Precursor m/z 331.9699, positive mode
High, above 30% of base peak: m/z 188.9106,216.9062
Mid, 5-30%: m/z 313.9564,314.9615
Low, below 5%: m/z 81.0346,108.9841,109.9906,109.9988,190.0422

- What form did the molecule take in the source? [M+H]+
- what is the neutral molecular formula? C12H11BrClNO3
- Fragment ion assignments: 313.9564 C12H10BrClNO2+; 216.9062 C7H3BrClO+; 188.9106 C6H3BrCl+
- What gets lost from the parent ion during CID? H2O (water) to 313.9564
- What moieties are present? carboxylic acid, amide, benzene ring, aryl chloride, aryl bromide
- Structure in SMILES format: O=C(NC1CC(C(=O)O)C1)c1ccc(Br)cc1Cl
- Which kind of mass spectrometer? Bruker timsTOF Pro 2
- Which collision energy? 20/40/60 eV combined
